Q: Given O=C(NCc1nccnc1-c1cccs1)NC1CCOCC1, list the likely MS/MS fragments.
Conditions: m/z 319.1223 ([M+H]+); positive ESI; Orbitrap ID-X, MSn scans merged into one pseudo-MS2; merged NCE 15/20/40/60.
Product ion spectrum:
**intense (> 30 %)** 175.0324, 192.0587
**moderate (5–30 %)** 131.0602, 97.0105, 134.0058, 152.0163, 218.0382
**faint (≤ 5 %)** 122.0057, 104.0493, 121.0105, 162.9735, 174.0246, 180.9840, 90.0337
